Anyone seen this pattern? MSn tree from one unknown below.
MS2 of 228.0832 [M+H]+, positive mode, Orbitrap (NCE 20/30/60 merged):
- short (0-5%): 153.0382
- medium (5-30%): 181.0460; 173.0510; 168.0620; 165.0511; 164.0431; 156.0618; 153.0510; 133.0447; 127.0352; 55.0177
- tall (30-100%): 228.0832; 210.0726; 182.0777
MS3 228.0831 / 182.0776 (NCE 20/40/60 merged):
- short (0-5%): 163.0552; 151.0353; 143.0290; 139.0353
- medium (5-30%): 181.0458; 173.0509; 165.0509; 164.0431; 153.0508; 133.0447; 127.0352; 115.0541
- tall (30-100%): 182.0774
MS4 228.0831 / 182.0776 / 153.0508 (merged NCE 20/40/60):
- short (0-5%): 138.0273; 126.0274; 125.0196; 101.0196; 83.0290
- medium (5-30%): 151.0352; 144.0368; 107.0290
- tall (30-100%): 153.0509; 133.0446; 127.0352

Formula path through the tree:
C11H12F2NO2+, minus CH2O2 gives C10H10F2N+, minus CH3N gives C9H7F2+
Provide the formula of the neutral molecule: C11H11F2NO2
What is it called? (3S,4R)-4-(2,4-DIFLUOROPHENYL)PYRROLIDINE-3-CARBOXYLIC ACID
Identify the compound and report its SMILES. c1cc(F)cc(F)c1C1CNCC1C(=O)O
